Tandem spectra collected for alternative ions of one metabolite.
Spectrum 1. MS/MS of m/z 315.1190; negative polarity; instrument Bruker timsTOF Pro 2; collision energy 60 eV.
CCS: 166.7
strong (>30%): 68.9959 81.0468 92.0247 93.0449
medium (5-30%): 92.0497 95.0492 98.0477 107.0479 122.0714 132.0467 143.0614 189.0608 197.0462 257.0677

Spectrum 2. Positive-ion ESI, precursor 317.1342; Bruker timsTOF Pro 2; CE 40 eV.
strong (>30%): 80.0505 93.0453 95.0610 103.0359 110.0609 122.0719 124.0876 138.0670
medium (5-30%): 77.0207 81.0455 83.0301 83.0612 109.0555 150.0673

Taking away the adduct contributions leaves 316.1263 from 315.1190 as [M-H]-, 316.1269 from 317.1342 as [M+H]+.
What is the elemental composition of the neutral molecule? C12H15F3N6O
Main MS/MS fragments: from the [M+H]+ precursor, 110.0609 C6H8NO+; 83.0612 C4H7N2+; 77.0207 C3H3F2+
Inferred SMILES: n1nnc2n1CC(C(=O)NC(C1CC1)C(F)(F)F)=C(C)N2C
